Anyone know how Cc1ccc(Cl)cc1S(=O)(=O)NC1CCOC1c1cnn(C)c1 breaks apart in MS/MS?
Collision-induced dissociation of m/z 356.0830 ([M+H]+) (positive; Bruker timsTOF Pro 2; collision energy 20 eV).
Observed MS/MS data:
* 83.061 -> 48;
* 84.045 -> 291;
* 136.088 -> 35;
* 137.095 -> 33;
* 148.088 -> 23;
* 151.087 -> 68;
* 167.106 -> 538;
* 172.983 -> 138;
* 188.978 -> 23;
* 274.031 -> 620;
* 326.073 -> 120;
* 356.085 -> 999
